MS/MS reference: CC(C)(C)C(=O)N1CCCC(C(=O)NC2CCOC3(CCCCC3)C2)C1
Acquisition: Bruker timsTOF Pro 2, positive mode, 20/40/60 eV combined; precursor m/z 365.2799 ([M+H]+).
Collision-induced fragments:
<moz>365.2809 347.2707 239.1762 214.1595 213.1605 196.1337 168.1387 153.1277 135.1174 129.1026 112.0762 107.0860 93.0705 84.0815 81.0704 79.0550</moz>
<ab>100 4 6 9 67 29 8 12 11 5 6 5 7 5 4 4</ab>
<ann>"C21H37N2O3+" "C21H35N2O2+" "C13H23N2O2+" "C15H20N+" "C11H21N2O2+" "C11H18NO2+" "C10H18NO+" "C10H17O+" "C10H15+" "C6H13N2O+" "C6H10NO+" "C8H11+" "C7H9+" "C5H10N+" "C6H9+" "C6H7+"</ann>
CCS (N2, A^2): 198.5
